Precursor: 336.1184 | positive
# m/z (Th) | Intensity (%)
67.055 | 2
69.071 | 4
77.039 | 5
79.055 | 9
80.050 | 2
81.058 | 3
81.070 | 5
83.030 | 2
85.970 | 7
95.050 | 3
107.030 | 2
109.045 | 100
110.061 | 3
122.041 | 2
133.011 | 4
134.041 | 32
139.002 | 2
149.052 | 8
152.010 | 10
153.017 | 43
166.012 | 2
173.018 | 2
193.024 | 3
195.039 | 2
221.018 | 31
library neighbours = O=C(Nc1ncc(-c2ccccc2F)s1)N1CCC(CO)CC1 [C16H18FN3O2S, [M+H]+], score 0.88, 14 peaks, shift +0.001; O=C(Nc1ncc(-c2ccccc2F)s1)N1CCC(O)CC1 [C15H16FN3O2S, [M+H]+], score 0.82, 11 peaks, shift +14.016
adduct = [M+H]+
neutral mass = 335.1104
formula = C16H18FN3O2S
fragments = 221.018 C10H6FN2OS+; 109.045 C7H6F+; 81.070 C6H9+; 69.071 C5H9+
smiles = CC(C)(O)C1CN(C(=O)Nc2ncc(-c3ccccc3F)s2)C1
instrument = Bruker timsTOF Pro 2
collision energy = 60 eV
ccs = 182.7
